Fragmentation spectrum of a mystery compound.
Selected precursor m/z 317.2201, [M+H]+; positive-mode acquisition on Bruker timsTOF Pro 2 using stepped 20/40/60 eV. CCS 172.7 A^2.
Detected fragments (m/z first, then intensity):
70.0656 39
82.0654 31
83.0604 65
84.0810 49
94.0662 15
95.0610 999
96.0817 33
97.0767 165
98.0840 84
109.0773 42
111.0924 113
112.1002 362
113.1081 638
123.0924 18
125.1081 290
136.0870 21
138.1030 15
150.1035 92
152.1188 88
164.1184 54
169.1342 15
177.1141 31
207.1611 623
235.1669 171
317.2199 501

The [M+H]+ assignment implies a neutral mass of 317.2201 - 1.0073 = 316.2128 Da.
Q: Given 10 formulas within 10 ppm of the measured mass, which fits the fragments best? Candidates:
C15H24N8 +1.4 ppm, 100%
C12H25FN8O -2.3 ppm, 95%
C19H28N2O2 -7.1 ppm, 95%
C12H28N8S -9.3 ppm, 95%
C15H29FN4S +9.9 ppm, 99%
Coverage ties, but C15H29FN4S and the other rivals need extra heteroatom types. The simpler C15H24N8 is right (+1.4 ppm; RDBE 8).
Interpreting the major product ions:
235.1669 C11H19N6+, loss of C4H6N2
207.1611 C11H19N4+, loss of C4H6N4
150.1035 C8H12N3+, loss of C7H13N5
125.1081 C7H13N2+, loss of C8H12N6
113.1081 C6H13N2+, loss of C9H12N6
112.1002 C6H12N2+, loss of C9H13N6
111.0924 C6H11N2+, loss of C9H14N6
97.0767 C5H9N2+, loss of C10H16N6
95.0610 C5H7N2+, loss of C10H18N6
Result: 4-[(1-cyclopropyl-1H-1,2,3,4-tetrazol-5-yl)methyl]-2-methyl-1-[(1-methyl-1H-imidazol-2-yl)methyl]piperazine | C15H24N8 | CC1CN(Cc2nnnn2C2CC2)CCN1Cc1nccn1C
